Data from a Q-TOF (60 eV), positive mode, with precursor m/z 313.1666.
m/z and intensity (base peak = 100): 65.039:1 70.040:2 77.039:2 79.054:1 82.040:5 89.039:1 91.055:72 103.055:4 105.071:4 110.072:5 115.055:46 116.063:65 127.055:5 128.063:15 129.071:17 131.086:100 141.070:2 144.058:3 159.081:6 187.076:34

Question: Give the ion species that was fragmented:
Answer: [M+H]+
Question: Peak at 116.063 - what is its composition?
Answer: C9H8+
Question: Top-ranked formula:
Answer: C17H20N4O2
Question: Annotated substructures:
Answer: amide, benzene ring, furan
Question: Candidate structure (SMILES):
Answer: CCn1cnnc1CNC(=O)c1oc2c(C)ccc(C)c2c1C
